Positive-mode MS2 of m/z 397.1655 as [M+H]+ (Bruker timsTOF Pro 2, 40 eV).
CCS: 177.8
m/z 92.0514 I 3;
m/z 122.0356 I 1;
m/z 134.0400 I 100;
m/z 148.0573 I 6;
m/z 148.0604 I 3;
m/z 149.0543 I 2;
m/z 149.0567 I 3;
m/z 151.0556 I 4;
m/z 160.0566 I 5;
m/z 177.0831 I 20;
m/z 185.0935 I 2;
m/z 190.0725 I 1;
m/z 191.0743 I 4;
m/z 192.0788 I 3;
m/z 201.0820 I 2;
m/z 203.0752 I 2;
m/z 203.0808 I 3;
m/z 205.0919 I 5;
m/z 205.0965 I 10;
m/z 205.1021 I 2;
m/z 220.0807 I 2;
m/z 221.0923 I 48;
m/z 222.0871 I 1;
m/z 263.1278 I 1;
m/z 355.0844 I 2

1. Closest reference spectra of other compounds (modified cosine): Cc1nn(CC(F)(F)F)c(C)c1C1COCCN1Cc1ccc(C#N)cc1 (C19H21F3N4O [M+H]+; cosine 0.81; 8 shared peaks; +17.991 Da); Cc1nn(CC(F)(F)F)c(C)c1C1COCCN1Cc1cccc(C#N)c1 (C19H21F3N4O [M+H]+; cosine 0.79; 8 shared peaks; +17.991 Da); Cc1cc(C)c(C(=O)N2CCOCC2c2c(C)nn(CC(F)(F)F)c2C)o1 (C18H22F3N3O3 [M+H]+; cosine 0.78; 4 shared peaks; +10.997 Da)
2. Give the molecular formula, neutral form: C19H20F4N4O
3. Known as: 4-({3-[3,5-dimethyl-1-(2,2,2-trifluoroethyl)-1H-pyrazol-4-yl]morpholin-4-yl}methyl)-3-fluorobenzonitrile
4. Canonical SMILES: Cc1nn(CC(F)(F)F)c(C)c1C1COCCN1Cc1ccc(C#N)cc1F
